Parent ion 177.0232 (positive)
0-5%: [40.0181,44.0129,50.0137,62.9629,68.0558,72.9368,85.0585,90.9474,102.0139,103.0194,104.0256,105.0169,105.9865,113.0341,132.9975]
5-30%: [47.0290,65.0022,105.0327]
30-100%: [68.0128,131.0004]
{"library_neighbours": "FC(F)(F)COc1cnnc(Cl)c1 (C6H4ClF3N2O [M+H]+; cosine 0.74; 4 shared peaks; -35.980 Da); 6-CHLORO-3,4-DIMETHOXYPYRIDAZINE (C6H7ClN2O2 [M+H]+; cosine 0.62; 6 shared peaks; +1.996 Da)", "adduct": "[M+H]+", "neutral_mass": "176.0153", "formula": "C6H6ClFN2O", "precursor_ion": "C6H7ClFN2O+", "fragments": "47.0290 C2H4F+", "smiles": "FCCOc1cnnc(Cl)c1", "instrument": "Orbitrap ID-X", "collision_energy": "60% (normalized)"}
